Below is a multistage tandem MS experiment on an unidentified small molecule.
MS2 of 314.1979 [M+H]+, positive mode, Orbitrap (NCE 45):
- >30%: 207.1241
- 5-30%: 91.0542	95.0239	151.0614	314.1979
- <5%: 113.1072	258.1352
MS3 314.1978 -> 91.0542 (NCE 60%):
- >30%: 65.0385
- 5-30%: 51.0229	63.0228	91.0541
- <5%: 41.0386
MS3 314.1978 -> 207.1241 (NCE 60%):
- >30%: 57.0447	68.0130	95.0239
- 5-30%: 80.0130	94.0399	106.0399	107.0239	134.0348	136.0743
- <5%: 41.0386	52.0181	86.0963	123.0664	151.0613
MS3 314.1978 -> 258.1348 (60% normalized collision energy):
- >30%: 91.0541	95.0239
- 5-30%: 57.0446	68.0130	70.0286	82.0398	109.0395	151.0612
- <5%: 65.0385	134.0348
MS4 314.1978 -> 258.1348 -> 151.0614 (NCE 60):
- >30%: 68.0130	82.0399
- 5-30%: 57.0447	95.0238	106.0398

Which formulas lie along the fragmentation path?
C17H24N5O+ -(C10H17N5O)-> C7H7+
C17H24N5O+ -(C7H9N)-> C10H15N4O+
C17H24N5O+ -(C4H8)-> C13H16N5O+ -(C7H9N)-> C6H7N4O+
- Based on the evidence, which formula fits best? C17H23N5O
- What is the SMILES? CCCCN(C)c1ncc(C(=O)NCc2ccccc2)c(N)n1
- Give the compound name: 4-AMINO-N-BENZYL-2-[BUTYL(METHYL)AMINO]PYRIMIDINE-5-CARBOXAMIDE
